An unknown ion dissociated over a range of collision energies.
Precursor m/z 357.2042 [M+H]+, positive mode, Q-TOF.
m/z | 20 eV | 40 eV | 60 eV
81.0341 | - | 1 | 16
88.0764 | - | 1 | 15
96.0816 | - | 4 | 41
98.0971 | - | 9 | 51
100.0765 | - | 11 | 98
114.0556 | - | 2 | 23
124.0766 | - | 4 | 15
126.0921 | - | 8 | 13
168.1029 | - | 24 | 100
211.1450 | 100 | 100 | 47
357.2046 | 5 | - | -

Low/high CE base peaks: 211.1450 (C11H19N2O2+) / 168.1029 (C9H14NO2+).
1. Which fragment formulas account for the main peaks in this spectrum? 211.1450 C11H19N2O2+, 168.1029 C9H14NO2+, 126.0921 C7H12NO+, 124.0766 C7H10NO+, 114.0556 C5H8NO2+, 100.0765 C5H10NO+, 98.0971 C6H12N+, 96.0816 C6H10N+
2. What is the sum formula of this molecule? C18H24N6O2
3. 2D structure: O=C(C1CCCN(Cc2nnnn2-c2ccccc2)C1)N1CCOCC1
